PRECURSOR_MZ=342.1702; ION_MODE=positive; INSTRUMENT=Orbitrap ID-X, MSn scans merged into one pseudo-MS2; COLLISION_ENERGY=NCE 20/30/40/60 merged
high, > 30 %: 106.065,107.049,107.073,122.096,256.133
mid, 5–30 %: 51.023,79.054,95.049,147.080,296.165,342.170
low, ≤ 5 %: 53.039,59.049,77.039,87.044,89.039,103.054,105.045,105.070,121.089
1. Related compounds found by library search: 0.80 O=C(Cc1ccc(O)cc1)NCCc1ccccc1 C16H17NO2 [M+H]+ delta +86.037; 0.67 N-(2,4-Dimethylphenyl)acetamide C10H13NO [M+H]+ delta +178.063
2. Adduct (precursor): [M+H]+
3. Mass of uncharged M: 341.1627
4. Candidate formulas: C20H23NO4 (+0.6 ppm), C10H21F2N7O4 (+1.8 ppm), C13H20F5N5 (-2.8 ppm), C15H23F4NO3 (+4.4 ppm); 19 CHNOPSFCl formulas within 5 ppm
5. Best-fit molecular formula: C20H23NO4
6. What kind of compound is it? Benzene and substituted derivatives / Phenoxyacetic acid derivatives
7. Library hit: Efaproxiral
8. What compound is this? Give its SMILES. Cc1cc(C)cc(NC(=O)Cc2ccc(OC(C)(C)C(=O)O)cc2)c1
